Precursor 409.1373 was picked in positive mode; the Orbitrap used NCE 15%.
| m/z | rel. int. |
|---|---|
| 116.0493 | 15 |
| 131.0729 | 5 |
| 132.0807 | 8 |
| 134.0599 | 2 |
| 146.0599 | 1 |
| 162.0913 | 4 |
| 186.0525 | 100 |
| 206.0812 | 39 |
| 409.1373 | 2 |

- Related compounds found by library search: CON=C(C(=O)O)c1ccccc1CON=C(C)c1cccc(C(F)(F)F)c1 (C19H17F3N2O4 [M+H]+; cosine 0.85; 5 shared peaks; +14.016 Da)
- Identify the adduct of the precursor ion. [M+H]+
- Which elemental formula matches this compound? C20H19F3N2O4
- Identify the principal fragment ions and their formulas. 206.0812 C11H12NO3+, 186.0525 C9H7F3N+, 132.0807 C9H10N+, 131.0729 C9H9N+, 116.0493 C8H6N+
- What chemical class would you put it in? Trifluoromethylbenzenes
- So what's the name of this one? Trifloxystrobin
- Structure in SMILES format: CON=C(C(=O)OC)c1ccccc1CON=C(C)c1cccc(C(F)(F)F)c1
